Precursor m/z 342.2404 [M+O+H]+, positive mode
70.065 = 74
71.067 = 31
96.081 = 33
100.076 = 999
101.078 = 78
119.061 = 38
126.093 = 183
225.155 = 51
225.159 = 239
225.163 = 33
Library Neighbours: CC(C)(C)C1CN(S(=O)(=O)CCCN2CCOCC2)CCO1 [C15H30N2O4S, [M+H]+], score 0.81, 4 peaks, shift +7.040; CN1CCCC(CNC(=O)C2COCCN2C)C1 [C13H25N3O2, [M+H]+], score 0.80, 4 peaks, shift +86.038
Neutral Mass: 325.2365
Formula: C17H31N3O3
Diagnostic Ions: 100.076 = methylene-morpholinium; 70.065 = pyrrolinium (proline/pyrrolidine immonium)
Smiles: COC1CCN(C2CCCC2N(C)C(=O)CN2CCOCC2)C1
Instrument: Bruker timsTOF Pro 2
Collision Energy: 40 eV
Ccs: 174.7
